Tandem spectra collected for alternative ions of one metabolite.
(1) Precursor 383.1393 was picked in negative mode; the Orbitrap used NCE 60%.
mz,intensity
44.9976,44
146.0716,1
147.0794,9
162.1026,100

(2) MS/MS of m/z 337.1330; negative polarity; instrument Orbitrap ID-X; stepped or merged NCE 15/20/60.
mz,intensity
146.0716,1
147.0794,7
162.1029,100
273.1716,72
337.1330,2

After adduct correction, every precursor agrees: 338.1411 from 383.1393 as [M+HCOO]-; 338.1403 from 337.1330 as [M-H]-.
{"formula": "C15H22N4O3S", "smiles": "Cc1cc2c(cc1NC(=O)NC1CCCC1)N(C)S(=O)(=O)N2C"}
